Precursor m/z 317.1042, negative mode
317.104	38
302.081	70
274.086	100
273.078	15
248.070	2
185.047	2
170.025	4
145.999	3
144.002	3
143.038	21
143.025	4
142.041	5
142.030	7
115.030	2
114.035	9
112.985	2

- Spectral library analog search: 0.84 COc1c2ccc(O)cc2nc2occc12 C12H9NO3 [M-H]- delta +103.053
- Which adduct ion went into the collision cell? [M-H]-
- MONOISOTOPIC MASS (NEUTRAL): 318.1117
- Anyone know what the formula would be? C18H14N4O2
- Identify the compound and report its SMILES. COc1cccc(-c2cc(=O)n3[nH]c(-c4ccccc4)nc3n2)c1
- Instrument: Orbitrap ID-X, MSn scans merged into one pseudo-MS2
- Collision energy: NCE 20/40/45/60 merged
